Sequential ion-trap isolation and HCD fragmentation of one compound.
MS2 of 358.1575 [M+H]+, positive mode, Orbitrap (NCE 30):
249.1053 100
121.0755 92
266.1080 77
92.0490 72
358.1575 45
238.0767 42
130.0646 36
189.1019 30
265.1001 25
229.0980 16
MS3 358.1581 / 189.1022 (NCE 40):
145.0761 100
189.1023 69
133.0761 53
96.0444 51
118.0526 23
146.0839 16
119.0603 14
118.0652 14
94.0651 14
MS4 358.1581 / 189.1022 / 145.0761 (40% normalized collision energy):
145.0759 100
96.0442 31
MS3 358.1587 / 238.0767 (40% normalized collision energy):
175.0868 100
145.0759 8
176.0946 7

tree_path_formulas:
C19H24N3O2S+, minus C8H11NOS gives C11H13N2O+, minus C2H4O gives C9H9N2+
C19H24N3O2S+, minus C8H10N gives C11H14N2O2S+
Formula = C19H23N3O2S
Smiles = O=S1(=Nc2ccccc2)CCC2(CC1)CN(c1ccccn1)CCO2
